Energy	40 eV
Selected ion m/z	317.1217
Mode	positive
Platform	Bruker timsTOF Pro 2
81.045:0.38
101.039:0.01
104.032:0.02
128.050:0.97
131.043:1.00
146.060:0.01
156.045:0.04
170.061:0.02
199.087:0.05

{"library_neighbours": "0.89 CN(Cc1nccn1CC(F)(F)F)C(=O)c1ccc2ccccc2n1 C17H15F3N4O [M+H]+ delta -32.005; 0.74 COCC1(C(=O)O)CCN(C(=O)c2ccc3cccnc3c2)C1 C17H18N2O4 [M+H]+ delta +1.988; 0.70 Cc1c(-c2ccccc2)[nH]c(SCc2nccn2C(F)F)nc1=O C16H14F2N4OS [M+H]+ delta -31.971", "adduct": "[M+H]+", "candidate_formulas": "C18H18ClFN2 (+0.5 ppm), C13H23F3OS2 (+0.6 ppm), C8H21FN6O2S2 (-2.3 ppm), C16H14F2N4O (+2.7 ppm), C19H13FN4 (+6.3 ppm); 52 CHNOPSFCl formulas within 10 ppm", "formula": "C16H14F2N4O", "fragments": "199.087 C12H11N2O+; 156.045 C10H6NO+; 131.043 C5H5F2N2+; 81.045 C4H5N2+", "smiles": "CN(Cc1nccn1C(F)F)C(=O)c1ccc2ccccc2n1"}
